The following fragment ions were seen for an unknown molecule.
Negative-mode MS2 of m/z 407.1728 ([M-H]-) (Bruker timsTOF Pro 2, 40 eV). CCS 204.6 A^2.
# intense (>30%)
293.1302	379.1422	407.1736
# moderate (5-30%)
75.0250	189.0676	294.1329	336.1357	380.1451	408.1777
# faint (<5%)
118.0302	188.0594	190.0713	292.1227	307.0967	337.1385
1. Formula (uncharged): C22H24N4O4
2. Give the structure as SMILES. CCN(CC)C(=O)c1cccc(NC(=O)c2ccc3c(=O)n(CC)c(=O)[nH]c3c2)c1
